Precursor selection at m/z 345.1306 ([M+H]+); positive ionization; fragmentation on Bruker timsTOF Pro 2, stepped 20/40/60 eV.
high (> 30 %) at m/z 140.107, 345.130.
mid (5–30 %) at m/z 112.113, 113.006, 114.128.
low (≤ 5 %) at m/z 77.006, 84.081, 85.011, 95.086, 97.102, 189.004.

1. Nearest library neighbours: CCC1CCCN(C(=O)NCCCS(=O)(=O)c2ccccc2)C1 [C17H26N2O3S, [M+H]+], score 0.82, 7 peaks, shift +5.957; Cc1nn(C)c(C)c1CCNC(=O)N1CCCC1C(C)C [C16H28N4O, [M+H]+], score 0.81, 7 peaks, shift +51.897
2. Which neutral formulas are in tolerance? C15H24N2O3S2 (+1.4 ppm), C12H17FN6O5 (-3.3 ppm), C10H22FN4O6P (-8.1 ppm); 78 CHNOPSFCl formulas within 10 ppm
3. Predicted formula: C15H24N2O3S2
4. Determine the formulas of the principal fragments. 189.004 C7H9O2S2+, 140.107 C8H14NO+, 114.128 C7H16N+, 112.113 C7H14N+, 97.102 C7H13+, 85.011 C4H5S+, 84.081 C5H10N+
5. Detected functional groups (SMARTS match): sulfone; urea; thiophene
6. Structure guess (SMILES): C1CCCCC(C)N1C(=O)NCc1ccc(S(=O)(=O)CC)s1
